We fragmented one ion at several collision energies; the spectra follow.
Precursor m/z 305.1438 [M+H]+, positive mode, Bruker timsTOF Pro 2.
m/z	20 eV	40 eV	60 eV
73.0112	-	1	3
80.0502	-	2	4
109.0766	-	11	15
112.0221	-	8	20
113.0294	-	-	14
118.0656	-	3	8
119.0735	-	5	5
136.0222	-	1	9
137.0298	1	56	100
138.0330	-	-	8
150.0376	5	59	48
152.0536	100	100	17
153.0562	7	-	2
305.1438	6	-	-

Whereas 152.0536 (C8H10NS+) is the most intense fragment under gentle conditions, 137.0298 (C7H7NS+) prevails under harsh ones.
Question: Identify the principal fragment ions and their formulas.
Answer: 152.0536 C8H10NS+; 150.0376 C8H8NS+; 137.0298 C7H7NS+; 113.0294 C5H7NS+; 112.0221 C5H6NS+; 109.0766 C6H9N2+
Question: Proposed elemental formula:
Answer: C15H20N4OS
Question: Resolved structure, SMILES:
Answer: Cc1csc(C(NC(=O)Cc2cnn(C)c2C)C2CC2)n1
